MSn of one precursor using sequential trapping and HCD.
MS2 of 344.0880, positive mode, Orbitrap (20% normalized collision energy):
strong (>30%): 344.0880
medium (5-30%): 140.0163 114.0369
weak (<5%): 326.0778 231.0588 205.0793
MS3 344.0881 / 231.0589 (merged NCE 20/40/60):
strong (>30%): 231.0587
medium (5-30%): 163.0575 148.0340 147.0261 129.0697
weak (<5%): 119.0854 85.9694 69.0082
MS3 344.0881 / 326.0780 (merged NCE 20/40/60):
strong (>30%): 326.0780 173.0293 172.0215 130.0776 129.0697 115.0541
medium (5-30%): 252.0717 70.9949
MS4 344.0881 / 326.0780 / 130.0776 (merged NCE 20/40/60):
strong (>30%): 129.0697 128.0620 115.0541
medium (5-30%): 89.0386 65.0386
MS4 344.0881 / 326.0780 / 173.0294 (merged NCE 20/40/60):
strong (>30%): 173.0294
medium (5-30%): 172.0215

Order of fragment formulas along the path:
C17H18N3OS2+, minus C5H7NS gives C12H11N2OS+
C17H18N3OS2+, minus H2O gives C17H16N3S2+, minus C7H9N2S gives C10H7NS+
1. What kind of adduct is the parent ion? [M+H]+
2. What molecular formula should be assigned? C17H17N3OS2
3. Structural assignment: Cc1ccc(-c2nc(NC(=O)c3sc(C)nc3C)sc2C)cc1
